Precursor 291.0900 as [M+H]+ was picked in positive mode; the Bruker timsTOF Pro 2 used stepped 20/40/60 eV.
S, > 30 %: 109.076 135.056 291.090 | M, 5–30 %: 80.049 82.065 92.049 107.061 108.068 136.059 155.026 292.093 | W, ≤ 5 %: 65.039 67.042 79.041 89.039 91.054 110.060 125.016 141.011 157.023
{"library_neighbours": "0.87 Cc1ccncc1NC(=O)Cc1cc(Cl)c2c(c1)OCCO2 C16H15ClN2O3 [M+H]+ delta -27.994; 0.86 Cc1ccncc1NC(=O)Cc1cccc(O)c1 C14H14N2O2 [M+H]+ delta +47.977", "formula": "C15H15ClN2O2", "fragments": "155.026 C8H8ClO+, 135.056 C7H7N2O+, 109.076 C6H9N2+, 107.061 C6H7N2+, 92.049 C6H6N+", "smiles": "COc1cc(Cl)cc(CC(=O)Nc2cnccc2C)c1"}
